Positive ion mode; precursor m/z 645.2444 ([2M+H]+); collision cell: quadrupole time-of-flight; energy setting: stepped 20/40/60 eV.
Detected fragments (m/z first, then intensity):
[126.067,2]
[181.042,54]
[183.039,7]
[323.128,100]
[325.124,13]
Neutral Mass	322.1197
Formula	C15H19ClN4O2
Fragments	181.042 C10H10ClO+
Smiles	CC(C)c1ccc(C(=O)NCCCc2nc(=O)[nH][nH]2)cc1Cl
